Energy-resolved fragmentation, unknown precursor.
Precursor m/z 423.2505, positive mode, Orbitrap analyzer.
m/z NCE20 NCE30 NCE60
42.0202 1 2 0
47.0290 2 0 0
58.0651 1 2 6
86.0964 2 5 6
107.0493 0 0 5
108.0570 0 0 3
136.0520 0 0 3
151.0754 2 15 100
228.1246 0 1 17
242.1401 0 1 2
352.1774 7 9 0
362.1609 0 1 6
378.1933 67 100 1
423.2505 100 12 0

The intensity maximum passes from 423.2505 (C23H31N6O2+) at low energy to 151.0754 (C9H11O2+) at high energy.
adduct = [M+H]+
fragments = 378.1933 C21H24N5O2+, 228.1246 C12H14N5+, 151.0754 C9H11O2+
formula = C23H30N6O2
smiles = c12c(C)c(C)n(CCCN(C)C)c1ncn1nc(Cc3ccc(OC)c(OC)c3)nc21
